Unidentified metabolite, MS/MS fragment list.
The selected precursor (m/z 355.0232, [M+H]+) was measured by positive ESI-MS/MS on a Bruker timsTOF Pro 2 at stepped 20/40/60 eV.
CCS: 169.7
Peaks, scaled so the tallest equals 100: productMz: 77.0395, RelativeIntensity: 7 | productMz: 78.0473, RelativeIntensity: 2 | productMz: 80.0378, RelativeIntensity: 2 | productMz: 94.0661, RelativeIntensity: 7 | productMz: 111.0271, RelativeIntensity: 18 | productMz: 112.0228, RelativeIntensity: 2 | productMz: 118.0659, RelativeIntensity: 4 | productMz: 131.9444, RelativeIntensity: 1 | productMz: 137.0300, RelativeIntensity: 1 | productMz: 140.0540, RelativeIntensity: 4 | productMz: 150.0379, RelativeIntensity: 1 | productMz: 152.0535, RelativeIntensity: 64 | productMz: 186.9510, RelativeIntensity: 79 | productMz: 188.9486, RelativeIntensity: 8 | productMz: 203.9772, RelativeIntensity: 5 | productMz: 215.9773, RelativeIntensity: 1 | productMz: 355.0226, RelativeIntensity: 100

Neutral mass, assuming [M+H]+: 355.0232 - 1.0073 = 354.0159 Da.
The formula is C13H15BrN4OS (+2.6 ppm, RDBE 8).
MS2 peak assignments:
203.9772 C5H7BrN3O+, loss of C8H9NS
186.9510 C5H4BrN2O+, loss of C8H12N2S
152.0535 C8H10NS+, loss of C5H6BrN3O
140.0540 C7H10NS+, loss of C6H6BrN3O
111.0271 C6H7S+, loss of C7H9BrN4O
Fragment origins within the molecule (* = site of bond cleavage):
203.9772 *N(*)C(=O)c1nn(C)cc1Br
186.9510 *C(=O)c1nn(C)cc1Br
152.0535 *CCCC(*)c1csc(C)n1
140.0540 *CCC(*)c1csc(C)n1
Note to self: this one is Cc1nc(C2CCCN2C(=O)c2nn(C)cc2Br)cs1, C13H15BrN4OS.
